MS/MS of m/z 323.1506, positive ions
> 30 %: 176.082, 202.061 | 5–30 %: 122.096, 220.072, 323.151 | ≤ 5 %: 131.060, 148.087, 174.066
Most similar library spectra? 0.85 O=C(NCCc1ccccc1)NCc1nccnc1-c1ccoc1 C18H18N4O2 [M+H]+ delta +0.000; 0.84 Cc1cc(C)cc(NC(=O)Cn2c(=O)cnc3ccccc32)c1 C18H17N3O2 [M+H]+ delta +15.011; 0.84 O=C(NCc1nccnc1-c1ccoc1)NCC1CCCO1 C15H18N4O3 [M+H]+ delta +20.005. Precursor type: [M+H]+. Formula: C18H18N4O2. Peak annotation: 202.061 C10H8N3O2+; 176.082 C9H10N3O+; 122.096 C8H12N+. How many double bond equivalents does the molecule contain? 12. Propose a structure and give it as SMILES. Cc1cccc(NC(=O)Nc2c(C)nc3ccccn3c2=O)c1C. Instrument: Orbitrap ID-X. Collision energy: 30% (normalized).
